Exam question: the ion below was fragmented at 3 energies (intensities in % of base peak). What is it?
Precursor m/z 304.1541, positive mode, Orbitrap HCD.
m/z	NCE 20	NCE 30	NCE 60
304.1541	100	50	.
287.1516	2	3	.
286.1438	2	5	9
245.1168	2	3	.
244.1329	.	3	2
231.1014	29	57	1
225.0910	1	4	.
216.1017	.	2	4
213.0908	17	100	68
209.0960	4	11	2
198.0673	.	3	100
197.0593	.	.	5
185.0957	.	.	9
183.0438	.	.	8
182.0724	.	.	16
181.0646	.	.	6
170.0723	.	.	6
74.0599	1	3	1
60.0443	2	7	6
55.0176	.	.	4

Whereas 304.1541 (C17H22NO4+) is the most intense fragment under gentle conditions, 198.0673 (C13H10O2+) prevails under harsh ones.
Question: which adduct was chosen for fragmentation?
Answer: [M+H]+
Question: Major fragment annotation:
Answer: 231.1014 C14H15O3+; 213.0908 C14H13O2+; 209.0960 C15H13O+; 198.0673 C13H10O2+; 182.0724 C13H10O+
Question: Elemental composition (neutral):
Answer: C17H21NO4
Question: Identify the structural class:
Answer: Amaryllidaceae alkaloids
Question: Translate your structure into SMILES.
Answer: COc1ccc2c3c1OC1CC(O)C=CC31CC[N+](C)([O-])C2
Question: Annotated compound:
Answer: Galanthamine N-Oxide
Question: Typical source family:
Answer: Amaryllidaceae
